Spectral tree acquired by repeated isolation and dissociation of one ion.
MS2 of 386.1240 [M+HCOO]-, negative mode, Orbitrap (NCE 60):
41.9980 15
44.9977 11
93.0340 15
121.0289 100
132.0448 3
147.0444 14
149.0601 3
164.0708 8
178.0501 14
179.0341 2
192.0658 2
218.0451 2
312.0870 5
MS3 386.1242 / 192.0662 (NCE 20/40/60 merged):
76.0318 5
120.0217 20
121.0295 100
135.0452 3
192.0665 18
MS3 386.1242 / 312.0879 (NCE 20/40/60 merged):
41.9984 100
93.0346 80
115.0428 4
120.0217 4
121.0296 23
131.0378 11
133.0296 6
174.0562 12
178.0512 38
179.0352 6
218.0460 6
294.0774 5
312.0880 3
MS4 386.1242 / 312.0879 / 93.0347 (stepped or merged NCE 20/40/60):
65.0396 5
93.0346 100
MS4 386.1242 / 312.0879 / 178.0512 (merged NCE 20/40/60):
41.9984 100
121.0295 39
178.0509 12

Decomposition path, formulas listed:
C20H20NO7-, minus C10H10O4 gives C10H10NO3-
C20H20NO7-, minus C3H6O2 gives C17H14NO5-, minus C11H9NO4 gives C6H5O-
C20H20NO7-, minus C3H6O2 gives C17H14NO5-, minus C8H6O2 gives C9H8NO3-
FORMULA: C19H19NO5
SMILES: COC(=O)c1ccc(C(=O)NCC2(O)CCOc3ccccc32)cc1
